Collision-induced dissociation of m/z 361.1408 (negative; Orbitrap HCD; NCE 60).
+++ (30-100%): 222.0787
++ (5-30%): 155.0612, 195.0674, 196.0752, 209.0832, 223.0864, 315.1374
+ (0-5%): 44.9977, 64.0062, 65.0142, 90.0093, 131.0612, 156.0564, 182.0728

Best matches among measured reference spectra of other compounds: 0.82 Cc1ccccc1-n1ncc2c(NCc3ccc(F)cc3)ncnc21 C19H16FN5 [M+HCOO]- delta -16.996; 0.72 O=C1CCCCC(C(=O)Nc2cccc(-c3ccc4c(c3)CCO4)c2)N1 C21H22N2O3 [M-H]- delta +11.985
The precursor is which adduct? [M+HCOO]-
Composition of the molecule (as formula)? C18H16N6
Major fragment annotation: 315.1374 C18H15N6-; 222.0787 C12H8N5-; 209.0832 C12H9N4-; 196.0752 C11H8N4-; 195.0674 C11H7N4-
Enter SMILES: n1cccc(CNc2ncnc3c2cnn3-c2cccc(C)c2)c1
